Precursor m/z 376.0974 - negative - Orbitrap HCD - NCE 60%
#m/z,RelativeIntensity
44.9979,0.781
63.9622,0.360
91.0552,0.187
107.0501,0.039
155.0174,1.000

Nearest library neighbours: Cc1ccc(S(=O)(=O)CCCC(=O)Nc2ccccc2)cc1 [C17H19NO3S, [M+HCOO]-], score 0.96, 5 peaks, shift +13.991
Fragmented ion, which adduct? [M+HCOO]-
Neutral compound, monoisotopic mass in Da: 331.0991
Formulas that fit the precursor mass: C16H17N3O3S (+0.4 ppm), C24H13NO (-1.6 ppm), C16H15ClFN5 (-2.4 ppm), C13H15F2N3O5 (+3.7 ppm), C11H12F3N7O2 (-3.8 ppm); 33 CHNOPSFCl formulas within 5 ppm
Molecular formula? C16H17N3O3S
SMILES: Cc1ccc(S(=O)(=O)N2c3ccccc3NCC2C(N)=O)cc1
Proposed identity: 1-[(4-methylphenyl)sulfonyl]-1,2,3,4-tetrahydro-2-quinoxalinecarboxamide
